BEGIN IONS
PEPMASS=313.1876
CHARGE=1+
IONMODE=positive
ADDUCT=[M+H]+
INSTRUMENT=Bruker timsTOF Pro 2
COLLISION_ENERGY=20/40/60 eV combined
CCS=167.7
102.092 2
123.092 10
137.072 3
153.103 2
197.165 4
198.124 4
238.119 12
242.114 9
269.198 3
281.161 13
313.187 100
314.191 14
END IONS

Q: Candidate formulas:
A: C14H30ClFN2S (+0.3 ppm), C14H24N4O4 (+1.8 ppm), C17H23F3N2 (-3.2 ppm), C13H27F2N2O2P (+8.0 ppm); 22 CHNOPSFCl formulas within 10 ppm
Q: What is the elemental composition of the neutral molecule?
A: C14H24N4O4
Q: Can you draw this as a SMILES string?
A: CCC1CN(C(=O)Cn2nc(C)oc2=O)CCN1CCOC
